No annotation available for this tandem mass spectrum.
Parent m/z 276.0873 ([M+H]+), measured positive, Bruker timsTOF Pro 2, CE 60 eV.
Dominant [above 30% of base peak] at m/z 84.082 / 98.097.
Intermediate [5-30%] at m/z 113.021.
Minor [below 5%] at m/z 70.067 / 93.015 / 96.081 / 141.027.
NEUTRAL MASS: 275.0792
PRECURSOR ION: C12H16F2NO2S+
FRAGMENTS: 113.021 C6H3F2+; 98.097 C6H12N+; 84.082 C5H10N+
DIAGNOSTIC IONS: 84.082 = tetrahydropyridinium (piperidine type)
FORMULA: C12H15F2NO2S
SMILES: CC1CCN(S(=O)(=O)c2ccc(F)c(F)c2)CC1
NAME: 1-(3,4-difluorobenzenesulfonyl)-4-methylpiperidine
